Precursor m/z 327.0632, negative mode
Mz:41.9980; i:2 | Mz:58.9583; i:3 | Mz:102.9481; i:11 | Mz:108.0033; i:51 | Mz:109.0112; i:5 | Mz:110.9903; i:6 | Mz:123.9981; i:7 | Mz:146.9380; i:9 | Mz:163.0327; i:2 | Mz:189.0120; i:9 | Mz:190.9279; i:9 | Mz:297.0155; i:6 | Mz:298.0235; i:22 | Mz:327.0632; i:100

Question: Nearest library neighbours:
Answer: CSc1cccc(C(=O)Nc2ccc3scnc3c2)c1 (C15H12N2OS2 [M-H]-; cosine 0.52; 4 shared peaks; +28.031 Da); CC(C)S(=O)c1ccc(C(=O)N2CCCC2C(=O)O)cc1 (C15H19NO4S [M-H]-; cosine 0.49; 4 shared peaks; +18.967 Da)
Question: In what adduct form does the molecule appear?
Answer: [M-H]-
Question: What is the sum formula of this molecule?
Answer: C17H16N2OS2
Question: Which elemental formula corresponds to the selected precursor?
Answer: C17H15N2OS2-
Question: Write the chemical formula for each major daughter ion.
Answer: 298.0235 C15H10N2OS2-; 297.0155 C15H9N2OS2-; 189.0120 C9H5N2OS-; 109.0112 C6H5S-; 108.0033 C6H4S-
Question: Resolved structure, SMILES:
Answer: CCSc1cccc(C(=O)Nc2ccc3nc(C)sc3c2)c1
Question: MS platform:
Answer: Orbitrap ID-X
Question: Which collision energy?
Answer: stepped or merged NCE 20/45/60
